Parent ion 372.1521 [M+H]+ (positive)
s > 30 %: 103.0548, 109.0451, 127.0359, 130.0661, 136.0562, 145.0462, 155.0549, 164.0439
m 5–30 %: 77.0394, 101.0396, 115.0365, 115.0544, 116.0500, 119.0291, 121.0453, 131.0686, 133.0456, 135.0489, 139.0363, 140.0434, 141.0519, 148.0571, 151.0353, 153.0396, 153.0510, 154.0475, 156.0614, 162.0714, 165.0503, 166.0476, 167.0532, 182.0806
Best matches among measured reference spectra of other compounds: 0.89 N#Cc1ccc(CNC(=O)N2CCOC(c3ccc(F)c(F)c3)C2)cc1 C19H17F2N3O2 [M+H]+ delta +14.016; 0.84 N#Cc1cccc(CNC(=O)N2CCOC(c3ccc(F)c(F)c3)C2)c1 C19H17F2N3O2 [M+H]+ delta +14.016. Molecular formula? C20H19F2N3O2. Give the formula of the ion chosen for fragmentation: C20H20F2N3O2+. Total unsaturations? 12. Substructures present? nitrile, urea, benzene ring, morpholine, aryl fluoride. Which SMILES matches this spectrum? CC(NC(=O)N1CCOC(c2ccc(F)c(F)c2)C1)c1cccc(C#N)c1. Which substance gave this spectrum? N-[1-(3-cyanophenyl)ethyl]-2-(3,4-difluorophenyl)morpholine-4-carboxamide. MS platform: Bruker timsTOF Pro 2. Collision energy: 60 eV. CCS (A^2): 191.8.
